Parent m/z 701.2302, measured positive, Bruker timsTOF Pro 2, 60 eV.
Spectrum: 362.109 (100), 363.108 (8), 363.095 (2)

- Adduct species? [2M+Na]+
- Empirical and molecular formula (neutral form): C16H16F3N3O2
- Which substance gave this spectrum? 3-(3-methyl-1,2,4-oxadiazol-5-yl)-1-[2-(trifluoromethyl)benzoyl]piperidine
- Proposed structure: Cc1noc(C2CCCN(C(=O)c3ccccc3C(F)(F)F)C2)n1
